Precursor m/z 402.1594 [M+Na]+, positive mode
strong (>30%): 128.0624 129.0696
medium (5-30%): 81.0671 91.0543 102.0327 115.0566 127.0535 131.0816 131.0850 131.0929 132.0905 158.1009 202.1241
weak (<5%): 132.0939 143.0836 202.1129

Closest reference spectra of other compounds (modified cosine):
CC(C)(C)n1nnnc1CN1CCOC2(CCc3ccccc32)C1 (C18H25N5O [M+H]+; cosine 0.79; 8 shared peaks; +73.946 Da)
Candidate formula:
C22H22FN3O2
Annotated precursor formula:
C22H22FN3NaO2+
Please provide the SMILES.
Fc1cccc(Cc2noc(CN3CCOC4(CCc5ccccc54)C3)n2)c1
MS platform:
Bruker timsTOF Pro 2
CE:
60 eV
Collision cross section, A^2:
181.4
